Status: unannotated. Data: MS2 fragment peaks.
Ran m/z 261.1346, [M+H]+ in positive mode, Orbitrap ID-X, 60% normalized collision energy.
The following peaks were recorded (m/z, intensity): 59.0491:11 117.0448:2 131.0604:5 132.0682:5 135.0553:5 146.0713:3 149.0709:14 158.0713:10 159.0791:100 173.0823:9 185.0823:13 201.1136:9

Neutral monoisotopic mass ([M+H]+): 261.1346 - 1.0073 = 260.1273 Da
Mass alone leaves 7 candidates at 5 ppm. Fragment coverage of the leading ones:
C13H16N4O2 0.0 ppm, 100%
C13H24OS2 +1.8 ppm, 6%
C8H17ClN8 +3.3 ppm, 0%
C10H17FN4O3 -4.4 ppm, 6%
C8H16F4N4O +5.0 ppm, 82%
C13H16N4O2 explains the most fragment signal, so it is taken as the formula (0.0 ppm, 8 rings plus double bonds).
Annotated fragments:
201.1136 C11H13N4+, loss of C2H4O2
185.0823 C10H9N4+, loss of C3H8O2
173.0823 C9H9N4+, loss of C4H8O2
159.0791 C9H9N3+, loss of C4H8NO2
158.0713 C9H8N3+, loss of C4H9NO2
149.0709 C8H9N2O+, loss of C5H8N2O
132.0682 C8H8N2+, loss of C5H9N2O2
131.0604 C8H7N2+, loss of C5H10N2O2
59.0491 C3H7O+, loss of C10H10N4O
Solution: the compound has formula C13H16N4O2 and SMILES COC(C)C(=O)NCc1ccnc(-n2ccnc2)c1.
Without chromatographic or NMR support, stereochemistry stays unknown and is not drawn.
